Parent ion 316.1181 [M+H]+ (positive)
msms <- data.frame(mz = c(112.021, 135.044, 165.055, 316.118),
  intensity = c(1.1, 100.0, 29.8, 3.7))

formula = C17H17NO5
precursor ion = C17H18NO5+
fragments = 165.055 C9H9O3+, 135.044 C8H7O2+
rdbe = 10
groups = amide, methoxy, benzene ring
smiles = COc1cccc(OC)c1C(=O)NCc1ccc2c(c1)OCO2
name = N-(1,3-benzodioxol-5-ylmethyl)-2,6-dimethoxybenzamide
instrument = Orbitrap ID-X
collision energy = 30% (normalized)
